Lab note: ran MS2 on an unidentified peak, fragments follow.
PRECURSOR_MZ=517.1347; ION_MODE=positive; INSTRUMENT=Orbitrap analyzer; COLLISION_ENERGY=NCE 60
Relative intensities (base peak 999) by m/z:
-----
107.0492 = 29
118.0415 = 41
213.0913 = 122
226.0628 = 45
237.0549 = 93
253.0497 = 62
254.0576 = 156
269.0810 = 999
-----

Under [M+H]+, neutral M equals 517.1347 - 1.0073 = 516.1274 Da.
There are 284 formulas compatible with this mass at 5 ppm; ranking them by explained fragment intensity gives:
C18H24N6O10S -0.1 ppm, 100%
C21H21ClN8O6 +0.3 ppm, 100%
C26H28O7S2 -0.4 ppm, 100%
C25H24O12 +1.3 ppm, 100%
Result: C25H24O12 (+1.3 ppm, RDBE 14). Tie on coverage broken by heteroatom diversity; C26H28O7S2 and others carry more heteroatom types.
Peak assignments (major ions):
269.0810 C16H13O4+, loss of C9H12O8
254.0576 C15H10O4+, loss of C10H15O8
253.0497 C15H9O4+, loss of C10H16O8
237.0549 C15H9O3+, loss of C10H16O9
226.0628 C14H10O3+, loss of C11H15O9
118.0415 C8H6O+, loss of C17H19O11
Q: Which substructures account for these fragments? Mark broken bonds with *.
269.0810 *Oc1ccc2c(=O)c(-c3ccc(OC)cc3)coc2c1
254.0576 *Oc1ccc(-c2coc3cc(O*)ccc3c2=O)cc1
253.0497 *Oc1ccc(-c2coc3cc(O*)ccc3c2=O)cc1
Confirmed: COc1ccc(-c2coc3cc(OC4OC(COC(=O)CC(=O)O)C(O)C(O)C4O)ccc3c2=O)cc1 (C25H24O12).
Identify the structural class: Phenylpropanoids and polyketides > Isoflavonoids > Isoflavonoid O-glycosides
Organism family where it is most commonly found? Fabaceae
